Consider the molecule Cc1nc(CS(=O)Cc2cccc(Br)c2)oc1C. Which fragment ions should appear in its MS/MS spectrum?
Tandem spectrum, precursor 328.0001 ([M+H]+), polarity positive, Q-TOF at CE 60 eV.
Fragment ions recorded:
MAJOR, above 30% of base peak	110.061 [C6H8NO+] 111.068 [C6H9NO+]
MODERATE, 5-30%	68.050 [C4H6N+] 69.034 82.065 [C5H8N+]
MINOR, below 5%	89.040 [C7H5+]
CCS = 154.4
